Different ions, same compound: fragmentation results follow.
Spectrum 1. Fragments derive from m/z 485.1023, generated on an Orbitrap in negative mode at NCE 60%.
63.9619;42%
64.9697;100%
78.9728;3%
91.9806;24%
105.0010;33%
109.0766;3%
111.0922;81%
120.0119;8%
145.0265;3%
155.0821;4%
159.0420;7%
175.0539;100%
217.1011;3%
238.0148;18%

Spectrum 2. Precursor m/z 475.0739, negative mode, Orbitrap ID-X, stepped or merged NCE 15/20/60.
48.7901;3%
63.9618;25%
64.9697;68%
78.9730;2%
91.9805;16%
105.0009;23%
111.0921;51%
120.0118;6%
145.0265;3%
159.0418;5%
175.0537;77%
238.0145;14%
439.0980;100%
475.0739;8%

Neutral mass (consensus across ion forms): 440.1041 from 485.1023 as [M+HCOO]-; 440.1045 from 475.0739 as [M+Cl]-
Question: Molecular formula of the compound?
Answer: C17H23F3N2O4S2
Question: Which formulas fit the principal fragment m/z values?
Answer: from the [M+Cl]- precursor, 439.0980 C17H22F3N2O4S2-, 111.0921 C6H11N2-, 105.0009 C3H5O2S-, 64.9697 HO2S-, 63.9618 O2S-
Question: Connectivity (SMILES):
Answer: c1(CS(=O)(=O)NCC2CCN(S(=O)(=O)C3CC3)CC2)ccc(C(F)(F)F)cc1
